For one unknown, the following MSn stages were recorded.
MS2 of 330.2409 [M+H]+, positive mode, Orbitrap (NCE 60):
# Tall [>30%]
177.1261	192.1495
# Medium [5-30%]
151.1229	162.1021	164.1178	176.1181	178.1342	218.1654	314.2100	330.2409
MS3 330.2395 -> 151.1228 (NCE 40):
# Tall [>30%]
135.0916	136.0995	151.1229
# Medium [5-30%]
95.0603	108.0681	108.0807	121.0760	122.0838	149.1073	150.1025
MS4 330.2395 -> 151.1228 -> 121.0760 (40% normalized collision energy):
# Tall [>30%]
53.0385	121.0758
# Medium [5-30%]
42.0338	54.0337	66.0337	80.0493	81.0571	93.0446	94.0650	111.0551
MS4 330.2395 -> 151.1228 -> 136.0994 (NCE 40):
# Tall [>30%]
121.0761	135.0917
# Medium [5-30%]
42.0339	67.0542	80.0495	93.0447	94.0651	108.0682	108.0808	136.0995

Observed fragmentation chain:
C17H28N7+ -(C8H13N5)-> C9H15N2+ -(C2H6)-> C7H9N2+
C17H28N7+ -(C8H13N5)-> C9H15N2+ -(CH3)-> C8H12N2+
FORMULA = C17H27N7
SMILES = Cc1nc(N2CCN(CCn3nccn3)CC2)cc(C(C)(C)C)n1
